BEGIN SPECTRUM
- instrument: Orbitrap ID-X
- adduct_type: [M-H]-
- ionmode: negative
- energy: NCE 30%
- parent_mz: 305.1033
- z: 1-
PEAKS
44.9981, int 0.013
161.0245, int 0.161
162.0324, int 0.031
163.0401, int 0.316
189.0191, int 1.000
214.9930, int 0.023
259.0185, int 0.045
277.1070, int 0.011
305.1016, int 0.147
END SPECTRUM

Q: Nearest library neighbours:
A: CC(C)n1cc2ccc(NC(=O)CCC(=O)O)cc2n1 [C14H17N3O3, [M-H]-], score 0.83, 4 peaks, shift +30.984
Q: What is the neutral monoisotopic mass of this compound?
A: 306.1103
Q: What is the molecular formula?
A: C16H18O6
Q: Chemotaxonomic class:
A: Organic oxygen compounds > Organooxygen compounds > Carbonyl compounds
Q: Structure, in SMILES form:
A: CC1CCCC2OC2C(=O)c2c(O)cc(O)cc2CC(=O)O1
Q: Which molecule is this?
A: 10,11-Epoxycurvularin
Q: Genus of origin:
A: Penicillium
